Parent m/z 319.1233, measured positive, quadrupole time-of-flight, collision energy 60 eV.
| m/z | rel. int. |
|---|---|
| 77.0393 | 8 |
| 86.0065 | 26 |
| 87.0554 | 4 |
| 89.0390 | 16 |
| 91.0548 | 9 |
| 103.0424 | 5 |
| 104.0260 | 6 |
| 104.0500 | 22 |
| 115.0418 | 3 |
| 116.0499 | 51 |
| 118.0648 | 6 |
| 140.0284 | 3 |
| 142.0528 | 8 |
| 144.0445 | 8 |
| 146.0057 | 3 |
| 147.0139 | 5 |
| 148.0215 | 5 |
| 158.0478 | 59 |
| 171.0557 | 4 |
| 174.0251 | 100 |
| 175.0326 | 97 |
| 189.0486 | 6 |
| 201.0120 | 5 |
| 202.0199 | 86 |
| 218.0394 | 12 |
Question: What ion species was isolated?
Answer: [M+H]+
Question: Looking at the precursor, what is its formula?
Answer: C15H19N4O2S+
Question: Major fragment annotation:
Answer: 218.0394 C10H8N3OS+, 202.0199 C10H6N2OS+, 201.0120 C10H5N2OS+, 189.0486 C10H9N2S+, 175.0326 C9H7N2S+, 174.0251 C9H6N2S+, 142.0528 C9H6N2+, 77.0393 C6H5+
Question: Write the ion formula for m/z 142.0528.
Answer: C9H6N2+
Question: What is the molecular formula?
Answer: C15H18N4O2S
Question: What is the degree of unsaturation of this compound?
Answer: 9
Question: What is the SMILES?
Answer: O=C(NCCNC(C)=O)c1cnc(SC)n1-c1ccccc1
